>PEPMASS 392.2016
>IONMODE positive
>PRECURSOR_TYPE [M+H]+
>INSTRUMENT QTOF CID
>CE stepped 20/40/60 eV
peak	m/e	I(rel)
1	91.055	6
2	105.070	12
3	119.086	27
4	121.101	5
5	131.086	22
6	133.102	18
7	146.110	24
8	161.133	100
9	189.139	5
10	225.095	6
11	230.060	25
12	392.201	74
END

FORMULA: C20H29N3O3S
SMILES: Cc1noc(C2CCCN(S(=O)(=O)c3c(C)cc(C(C)(C)C)cc3C)C2)n1
